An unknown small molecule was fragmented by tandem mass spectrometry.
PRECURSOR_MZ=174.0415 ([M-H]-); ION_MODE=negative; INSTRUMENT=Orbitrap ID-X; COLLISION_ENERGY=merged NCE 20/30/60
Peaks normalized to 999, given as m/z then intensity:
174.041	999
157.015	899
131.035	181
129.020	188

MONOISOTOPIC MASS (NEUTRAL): 175.0494
Any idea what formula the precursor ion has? C7H4N5O-
Main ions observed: 157.015 C7HN4O-; 131.035 C6H3N4-; 129.020 C6HN4-
Assign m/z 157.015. C7HN4O-
Determine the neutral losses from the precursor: H3N (ammonia) to 157.015
Which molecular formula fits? C7H5N5O
Hydrogen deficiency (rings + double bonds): 8
How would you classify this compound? Organoheterocyclic compounds / Pyrrolopyrimidines
Which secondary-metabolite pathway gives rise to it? Alkaloids / Pseudoalkaloids
Which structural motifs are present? aniline nitrogen, nitrile, pyrimidine
Which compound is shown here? 2-AMINO-4-OXO-4,7-DIHYDRO-3H-PYRROLO[2,3-D]PYRIMIDINE-5-CARBONITRILE
Elucidated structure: c1[nH]c2[nH]c(N)nc(=O)c2c1C#N
